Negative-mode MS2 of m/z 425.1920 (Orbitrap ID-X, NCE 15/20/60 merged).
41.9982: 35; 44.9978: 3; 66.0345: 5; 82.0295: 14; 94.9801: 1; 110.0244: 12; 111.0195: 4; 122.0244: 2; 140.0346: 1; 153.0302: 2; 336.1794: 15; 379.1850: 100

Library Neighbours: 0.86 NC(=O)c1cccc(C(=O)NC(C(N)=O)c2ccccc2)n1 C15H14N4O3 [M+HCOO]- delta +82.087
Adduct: [M+HCOO]-
Candidate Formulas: C21H33O2PS (-0.2 ppm), C13H29N6O5P (+0.2 ppm), C12H25FN8O5 (+1.6 ppm), C19H28N2O6 (-2.5 ppm), C15H24F4N6O (-2.6 ppm); 29 CHNOPSFCl formulas within 5 ppm
Formula: C19H28N2O6
Fragments: 379.1850 C19H27N2O6-; 336.1794 C18H26NO5-; 41.9982 CNO-
Diagnostic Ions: 41.9982 = cyanate
Smiles: CC(C)=CCCC(C)=CCOCC1OC(n2ccc(=O)[nH]c2=O)C(O)C1O
Name: Simamycin
